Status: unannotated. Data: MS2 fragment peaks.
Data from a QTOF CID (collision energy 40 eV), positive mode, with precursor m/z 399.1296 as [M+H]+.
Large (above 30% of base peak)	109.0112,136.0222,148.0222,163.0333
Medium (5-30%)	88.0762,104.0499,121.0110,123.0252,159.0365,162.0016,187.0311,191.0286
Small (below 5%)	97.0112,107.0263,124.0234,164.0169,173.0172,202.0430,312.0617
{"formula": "C20H19FN4O2S", "smiles": "N#Cc1nc(-c2ccc(F)cc2)oc1NCC(c1cccs1)N1CCOCC1"}
